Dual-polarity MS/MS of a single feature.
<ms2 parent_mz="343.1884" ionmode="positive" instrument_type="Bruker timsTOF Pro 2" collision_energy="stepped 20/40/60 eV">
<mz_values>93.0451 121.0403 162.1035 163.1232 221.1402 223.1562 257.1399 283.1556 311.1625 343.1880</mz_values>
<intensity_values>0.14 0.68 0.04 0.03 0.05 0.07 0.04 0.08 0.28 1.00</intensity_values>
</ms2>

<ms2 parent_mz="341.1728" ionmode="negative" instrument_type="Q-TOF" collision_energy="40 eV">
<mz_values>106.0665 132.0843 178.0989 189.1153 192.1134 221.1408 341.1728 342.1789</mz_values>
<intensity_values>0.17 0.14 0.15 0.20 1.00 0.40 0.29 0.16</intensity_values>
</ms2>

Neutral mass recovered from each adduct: 342.1811 from 343.1884 as [M+H]+; 342.1801 from 341.1728 as [M-H]-.
formula: C17H22N6O2
fragments: from the [M-H]- precursor, 221.1408 C11H17N4O-, 192.1134 C10H14N3O-, 189.1153 C10H13N4-, 178.0989 C9H12N3O-, 106.0665 C7H8N-
smiles: COCc1n[nH]c(C2CN(C(=O)c3cncnc3C)CC2C2CC2)n1
